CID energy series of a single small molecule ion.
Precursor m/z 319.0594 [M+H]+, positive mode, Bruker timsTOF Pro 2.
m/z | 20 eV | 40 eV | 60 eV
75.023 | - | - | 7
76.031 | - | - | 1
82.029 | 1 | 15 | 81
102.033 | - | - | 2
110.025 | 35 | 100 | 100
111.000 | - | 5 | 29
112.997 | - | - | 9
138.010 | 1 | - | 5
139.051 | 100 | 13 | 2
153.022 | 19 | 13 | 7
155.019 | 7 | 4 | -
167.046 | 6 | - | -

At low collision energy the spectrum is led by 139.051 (C6H7N2O2+); at high energy, 110.025 (C5H4NO2+) takes over.
Which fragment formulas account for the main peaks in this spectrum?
153.022 C7H6ClN2+; 139.051 C6H7N2O2+; 111.000 C6H4Cl+; 110.025 C5H4NO2+; 82.029 C4H4NO+
Provide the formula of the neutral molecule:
C14H11ClN4O3
2D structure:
Cc1cc(C(=O)NCc2nc(-c3ccc(Cl)cc3)no2)on1
